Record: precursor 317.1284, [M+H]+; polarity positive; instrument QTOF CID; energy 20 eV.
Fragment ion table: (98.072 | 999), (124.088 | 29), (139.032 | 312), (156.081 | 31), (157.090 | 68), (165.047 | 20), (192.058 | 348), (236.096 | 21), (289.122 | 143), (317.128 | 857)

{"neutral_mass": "316.1203", "formula": "C15H17ClN6", "fragments": "139.032 C8H8Cl+, 98.072 C4H8N3+", "smiles": "Cc1nc(C)n(Cc2cn(Cc3ccc(Cl)c(C)c3)nn2)n1", "name": "1-({1-[(4-chloro-3-methylphenyl)methyl]-1H-1,2,3-triazol-4-yl}methyl)-3,5-dimethyl-1H-1,2,4-triazole"}
